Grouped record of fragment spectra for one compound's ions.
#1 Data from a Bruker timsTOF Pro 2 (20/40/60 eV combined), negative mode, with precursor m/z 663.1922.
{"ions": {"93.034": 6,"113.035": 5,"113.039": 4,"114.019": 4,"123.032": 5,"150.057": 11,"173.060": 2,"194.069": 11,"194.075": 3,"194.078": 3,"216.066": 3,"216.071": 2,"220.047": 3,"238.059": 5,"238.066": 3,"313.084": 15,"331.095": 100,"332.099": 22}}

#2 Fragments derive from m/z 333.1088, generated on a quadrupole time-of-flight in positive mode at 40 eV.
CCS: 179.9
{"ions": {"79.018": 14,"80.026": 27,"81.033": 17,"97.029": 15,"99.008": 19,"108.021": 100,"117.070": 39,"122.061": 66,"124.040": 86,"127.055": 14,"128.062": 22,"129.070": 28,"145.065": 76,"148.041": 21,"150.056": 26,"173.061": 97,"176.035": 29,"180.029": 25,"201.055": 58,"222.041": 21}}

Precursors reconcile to 332.0997 from 663.1922 as [2M-H]-, 332.1015 from 333.1088 as [M+H]+.
MolecularFormula:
C16H16N2O6
Which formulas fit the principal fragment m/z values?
from the [2M-H]- precursor, 331.095 C16H15N2O6-, 313.084 C16H13N2O5-, 150.057 C8H8NO2-, 113.035 C4H5N2O2-, 93.034 C6H5O-
Enter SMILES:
NC(=O)CC(NC(=O)c1ccc(COc2ccccc2)o1)C(=O)O
